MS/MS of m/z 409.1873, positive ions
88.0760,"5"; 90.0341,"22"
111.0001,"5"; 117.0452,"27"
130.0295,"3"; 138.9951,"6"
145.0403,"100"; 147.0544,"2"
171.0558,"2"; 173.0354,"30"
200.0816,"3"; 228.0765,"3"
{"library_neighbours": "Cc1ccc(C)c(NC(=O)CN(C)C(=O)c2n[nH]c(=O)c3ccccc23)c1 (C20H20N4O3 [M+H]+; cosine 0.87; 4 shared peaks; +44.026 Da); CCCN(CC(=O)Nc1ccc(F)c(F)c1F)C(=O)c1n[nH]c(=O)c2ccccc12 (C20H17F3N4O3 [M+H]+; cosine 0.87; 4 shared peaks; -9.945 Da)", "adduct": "[M+H]+", "candidate_formulas": "C22H24N4O4 (+0.7 ppm), C12H22F2N10O4 (+1.6 ppm), C11H26F2N6O8 (+4.9 ppm); 124 CHNOPSFCl formulas within 10 ppm", "formula": "C22H24N4O4", "smiles": "COCCN(CC(=O)Nc1cccc(C)c1C)C(=O)c1n[nH]c(=O)c2ccccc12", "instrument": "Bruker timsTOF Pro 2", "collision_energy": "60 eV", "ccs": "199.8"}
